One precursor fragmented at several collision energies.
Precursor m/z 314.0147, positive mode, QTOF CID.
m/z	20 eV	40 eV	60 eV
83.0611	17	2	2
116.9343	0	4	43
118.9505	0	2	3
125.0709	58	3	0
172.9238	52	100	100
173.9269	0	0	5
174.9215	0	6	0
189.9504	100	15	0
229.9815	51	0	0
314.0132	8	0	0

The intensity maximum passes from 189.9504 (C5H5BrNO2+) at low energy to 172.9238 (C5H2BrO2+) at high energy.
Question: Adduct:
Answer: [M+H]+
Question: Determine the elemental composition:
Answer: C11H12BrN3O3
Question: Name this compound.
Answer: 5-bromo-N-[2-(5-methyl-1,2,4-oxadiazol-3-yl)propan-2-yl]furan-2-carboxamide
Question: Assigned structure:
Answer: CC(C)(NC(=O)c1ccc(Br)o1)c1noc(C)n1
